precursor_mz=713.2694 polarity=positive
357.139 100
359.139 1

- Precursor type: [2M+H]+
- State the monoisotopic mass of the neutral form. 356.1307
- Elemental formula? C18H20N4O2S
- Formula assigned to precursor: C36H41N8O4S2+
- In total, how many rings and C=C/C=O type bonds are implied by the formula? 11
- Instrument: Bruker timsTOF Pro 2
- Collision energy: 20 eV
- CCS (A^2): 249.7
